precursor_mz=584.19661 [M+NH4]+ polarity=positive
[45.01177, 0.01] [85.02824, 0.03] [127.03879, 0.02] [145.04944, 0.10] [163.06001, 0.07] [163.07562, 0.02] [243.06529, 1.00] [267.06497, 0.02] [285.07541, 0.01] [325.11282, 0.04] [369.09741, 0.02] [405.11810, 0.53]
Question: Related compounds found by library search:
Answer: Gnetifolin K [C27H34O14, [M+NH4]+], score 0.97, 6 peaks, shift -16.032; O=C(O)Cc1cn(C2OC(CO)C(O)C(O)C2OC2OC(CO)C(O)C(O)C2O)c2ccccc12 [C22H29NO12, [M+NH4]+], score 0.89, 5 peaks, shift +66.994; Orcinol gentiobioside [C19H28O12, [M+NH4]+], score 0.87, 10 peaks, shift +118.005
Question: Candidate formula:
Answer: C26H30O14
Question: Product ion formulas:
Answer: 405.11810 C20H21O9+; 243.06529 C14H11O4+; 145.04944 C6H9O4+
Question: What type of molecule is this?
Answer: Phenylpropanoids and polyketides / 2-arylbenzofuran flavonoids
Question: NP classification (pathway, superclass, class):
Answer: Shikimates and Phenylpropanoids; Isoflavonoids
Question: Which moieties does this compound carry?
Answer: phenol; alcohol; glycoside; benzene ring; furan
Question: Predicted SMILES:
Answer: C1(Oc2ccc3cc(-c4cc(O)cc(OC5OC(CO)C(O)C(O)C5O)c4)oc3c2)OC(CO)C(O)C(O)C1O
Question: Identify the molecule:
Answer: Mulberroside F
Question: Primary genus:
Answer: Morus
Question: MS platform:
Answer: Orbitrap ID-X
Question: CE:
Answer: NCE 15
